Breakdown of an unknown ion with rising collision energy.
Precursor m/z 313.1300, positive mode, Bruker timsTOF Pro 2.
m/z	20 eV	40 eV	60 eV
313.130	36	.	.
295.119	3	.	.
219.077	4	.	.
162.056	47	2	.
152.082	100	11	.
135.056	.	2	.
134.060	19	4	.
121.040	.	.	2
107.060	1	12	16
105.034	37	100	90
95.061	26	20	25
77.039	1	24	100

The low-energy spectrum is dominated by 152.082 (C7H10N3O+), the high-energy spectrum by 77.039 (C6H5+).
- Determine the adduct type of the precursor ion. [M+H]+
- Which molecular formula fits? C16H16N4O3
- Resolved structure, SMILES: c1ccccc1C(=O)NCC(=O)NCC(=O)Nc1cccnc1
